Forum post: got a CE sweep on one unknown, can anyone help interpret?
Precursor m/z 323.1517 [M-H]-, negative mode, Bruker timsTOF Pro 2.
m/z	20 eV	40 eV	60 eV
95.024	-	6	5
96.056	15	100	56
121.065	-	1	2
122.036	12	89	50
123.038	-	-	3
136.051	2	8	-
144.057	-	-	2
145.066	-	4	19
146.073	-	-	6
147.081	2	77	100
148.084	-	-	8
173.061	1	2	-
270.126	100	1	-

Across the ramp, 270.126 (C15H16N3O2-) is the base peak at the low end and 147.081 (C10H11O-) at the high end.
- Assign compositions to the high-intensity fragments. 270.126 C15H16N3O2-; 147.081 C10H11O-; 145.066 C10H9O-; 122.036 C5H4N3O-; 96.056 C4H6N3-
- So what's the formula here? C18H20N4O2
- SMILES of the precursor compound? Cc1cc(NC(=O)C2Cc3cc(C)c(C)cc3O2)n(CCC#N)n1
